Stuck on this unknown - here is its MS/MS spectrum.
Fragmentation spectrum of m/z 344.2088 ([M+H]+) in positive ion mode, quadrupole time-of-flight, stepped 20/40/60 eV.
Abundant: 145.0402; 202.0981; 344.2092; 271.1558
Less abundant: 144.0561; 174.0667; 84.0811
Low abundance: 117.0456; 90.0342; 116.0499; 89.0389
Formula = C18H25N5O2
Rdbe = 9
Groups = amide, tertiary amine, benzene ring, pyrrolidine, pyrazole
Smiles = C1CCN(CCCNC(=O)c2n[nH]c3ccccc23)C1C(=O)N(C)C
